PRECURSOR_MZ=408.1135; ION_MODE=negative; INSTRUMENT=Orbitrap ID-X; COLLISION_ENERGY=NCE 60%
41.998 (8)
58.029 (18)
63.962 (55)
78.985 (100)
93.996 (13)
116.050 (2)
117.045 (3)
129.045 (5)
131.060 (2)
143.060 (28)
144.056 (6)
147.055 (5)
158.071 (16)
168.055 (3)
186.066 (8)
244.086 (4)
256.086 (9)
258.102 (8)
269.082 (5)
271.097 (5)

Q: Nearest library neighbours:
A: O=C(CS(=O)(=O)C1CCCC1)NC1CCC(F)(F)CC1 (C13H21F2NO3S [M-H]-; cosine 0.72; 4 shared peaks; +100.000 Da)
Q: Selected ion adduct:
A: [M-H]-
Q: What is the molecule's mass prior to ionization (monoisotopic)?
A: 409.1209
Q: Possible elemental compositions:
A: C20H19N5O3S (-0.2 ppm), C11H21FN9O3PS (-0.5 ppm), C10H25FN5O7PS (+2.8 ppm); 83 CHNOPSFCl formulas within 5 ppm
Q: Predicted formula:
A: C20H19N5O3S
Q: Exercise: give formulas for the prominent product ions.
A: 58.029 C2H4NO-; 41.998 CNO-
Q: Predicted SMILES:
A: CC(=O)N1N=C(c2ccccc2NS(C)(=O)=O)CC1c1cccc2nccnc12
